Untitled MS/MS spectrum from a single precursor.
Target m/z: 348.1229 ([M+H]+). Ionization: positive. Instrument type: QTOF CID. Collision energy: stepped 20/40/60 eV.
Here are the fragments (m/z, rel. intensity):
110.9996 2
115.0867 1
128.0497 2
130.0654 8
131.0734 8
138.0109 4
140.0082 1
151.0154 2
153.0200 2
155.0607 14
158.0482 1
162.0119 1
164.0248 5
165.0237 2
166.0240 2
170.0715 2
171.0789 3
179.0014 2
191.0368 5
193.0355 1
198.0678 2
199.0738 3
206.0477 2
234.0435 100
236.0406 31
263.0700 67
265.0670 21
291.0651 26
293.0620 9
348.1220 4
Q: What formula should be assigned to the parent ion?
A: C16H19ClN5O2+
Q: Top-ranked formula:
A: C16H18ClN5O2
Q: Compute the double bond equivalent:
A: 10
Q: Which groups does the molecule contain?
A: lactam, urea, benzene ring, pyrazole, aryl chloride
Q: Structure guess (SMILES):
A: CCN1CN(C(=O)Nc2nn(-c3ccccc3Cl)cc2C)CC1=O
Q: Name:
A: N-[1-(2-chlorophenyl)-4-methyl-1H-pyrazol-3-yl]-3-ethyl-4-oxoimidazolidine-1-carboxamide
